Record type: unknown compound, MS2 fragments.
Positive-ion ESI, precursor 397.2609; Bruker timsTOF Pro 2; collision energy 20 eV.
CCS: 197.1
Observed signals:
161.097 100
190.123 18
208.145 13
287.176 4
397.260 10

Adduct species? [M+H]+. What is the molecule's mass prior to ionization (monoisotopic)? 396.2525. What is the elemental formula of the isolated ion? C23H33N4O2+. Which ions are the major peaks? 287.176 C17H23N2O2+; 208.145 C11H18N3O+; 190.123 C12H16NO+; 161.097 C11H13O+. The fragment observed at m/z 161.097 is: C11H13O+. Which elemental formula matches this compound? C23H32N4O2. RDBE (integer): 10. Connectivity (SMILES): Cc1nn(C)c(C)c1C1C(CNCc2cccc3c2OC(C)(C)C3)CC(=O)N1C.
